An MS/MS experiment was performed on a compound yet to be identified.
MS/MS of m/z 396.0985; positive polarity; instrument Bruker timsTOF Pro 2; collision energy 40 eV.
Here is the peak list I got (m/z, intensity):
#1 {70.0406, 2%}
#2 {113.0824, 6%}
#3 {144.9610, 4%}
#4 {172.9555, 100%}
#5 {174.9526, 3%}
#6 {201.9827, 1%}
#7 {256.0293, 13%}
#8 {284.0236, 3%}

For [M+H]+ the neutral molecule weighs 396.0985 - 1.0073 = 395.0912.
10 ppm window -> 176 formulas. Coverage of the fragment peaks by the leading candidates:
C16H27ClNO2PS2 +0.7 ppm, 100%
C17H19Cl2N5O2 -0.9 ppm, 97%
C13H22N3O7PS -1.0 ppm, 100%
C13H17ClF3N7S +1.4 ppm, 100%
C11H16F2N7O5P -1.6 ppm, 100%
Fragment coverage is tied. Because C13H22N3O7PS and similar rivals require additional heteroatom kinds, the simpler C17H19Cl2N5O2 is chosen (-0.9 ppm; RDBE 10).
Going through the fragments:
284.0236 C13H12Cl2NO2+, loss of C4H8N4
256.0293 C12H12Cl2NO+, loss of C5H8N4O
172.9555 C7H3Cl2O+, loss of C10H17N5O
144.9610 C6H3Cl2+, loss of C11H17N5O2
113.0824 C4H9N4+, loss of C13H11Cl2NO2
The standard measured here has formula C17H19Cl2N5O2 and structure CN(Cc1nnc[nH]1)C(=O)C1CCCN(C(=O)c2ccc(Cl)c(Cl)c2)C1.
